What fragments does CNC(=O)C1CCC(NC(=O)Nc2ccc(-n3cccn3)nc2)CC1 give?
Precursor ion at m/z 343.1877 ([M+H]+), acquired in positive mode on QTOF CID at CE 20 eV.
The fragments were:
**intense, > 30 %** 161.0827 [C8H9N4+]; 183.1133 [C9H15N2O2+]
**moderate, 5–30 %** 140.1077 [C8H14NO+]; 343.1888 [C17H23N6O2+]; 187.0621 [C9H7N4O+]; 126.0918 [C7H12NO+]; 157.1343 [C8H17N2O+]
CCS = 184.4
